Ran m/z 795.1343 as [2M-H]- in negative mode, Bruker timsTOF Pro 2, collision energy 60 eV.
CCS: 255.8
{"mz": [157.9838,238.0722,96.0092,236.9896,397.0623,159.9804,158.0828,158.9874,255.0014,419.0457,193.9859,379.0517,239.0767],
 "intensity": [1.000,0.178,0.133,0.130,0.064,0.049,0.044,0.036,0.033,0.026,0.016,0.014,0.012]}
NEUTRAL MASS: 398.0703
FORMULA: C17H19ClN2O5S
PRECURSOR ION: C34H37Cl2N4O10S2-
FRAGMENTS: 238.0722 C11H12NO5-; 157.9838 C6H5ClNS-; 96.0092 C4H2NO2-
GROUPS: carboxylic acid; amide; lactam; thioether; benzene ring; aryl chloride
SMILES: O=C(CC1Sc2ccc(Cl)cc2NC1=O)NCC1(C(=O)O)CCOCC1
